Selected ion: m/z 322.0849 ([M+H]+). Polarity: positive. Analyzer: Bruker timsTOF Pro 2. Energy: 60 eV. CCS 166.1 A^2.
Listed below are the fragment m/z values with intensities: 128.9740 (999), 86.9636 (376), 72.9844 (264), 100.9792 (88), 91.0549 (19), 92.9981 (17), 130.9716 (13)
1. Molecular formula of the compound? C16H16ClNO4
2. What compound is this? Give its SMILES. COC(=O)CCN(C(=O)c1ccoc1Cl)c1ccccc1C
